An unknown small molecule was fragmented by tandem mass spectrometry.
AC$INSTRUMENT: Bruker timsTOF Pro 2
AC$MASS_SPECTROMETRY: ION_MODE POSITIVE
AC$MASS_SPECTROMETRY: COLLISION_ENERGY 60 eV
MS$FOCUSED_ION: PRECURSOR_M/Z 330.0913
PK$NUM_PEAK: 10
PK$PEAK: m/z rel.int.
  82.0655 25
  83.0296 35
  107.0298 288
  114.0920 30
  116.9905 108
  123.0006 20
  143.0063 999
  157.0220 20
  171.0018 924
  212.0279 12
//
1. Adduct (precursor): [M+H]+
2. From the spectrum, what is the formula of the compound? C15H17ClFNO4
3. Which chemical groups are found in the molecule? carboxylic acid; amide; methoxy; benzene ring; pyrrolidine; aryl fluoride; aryl chloride
4. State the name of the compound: 1-(3-chloro-2-fluoro-4-methylbenzoyl)-2-(methoxymethyl)pyrrolidine-2-carboxylic acid
5. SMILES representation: COCC1(C(=O)O)CCCN1C(=O)c1ccc(C)c(Cl)c1F
